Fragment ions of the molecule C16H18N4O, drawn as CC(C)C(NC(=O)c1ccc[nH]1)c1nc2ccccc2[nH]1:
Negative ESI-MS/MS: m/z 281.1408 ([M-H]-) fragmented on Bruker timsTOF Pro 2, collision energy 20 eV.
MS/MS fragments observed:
66.0350 : 3 [C4H4N-]
109.0409 : 8 [C5H5N2O-]
171.0927 : 32 [C11H11N2-]
188.1198 : 100 [C11H14N3-]
214.0985 : 20 [C12H12N3O-]
281.1410 : 90 [C16H17N4O-]
Collision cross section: 168.9
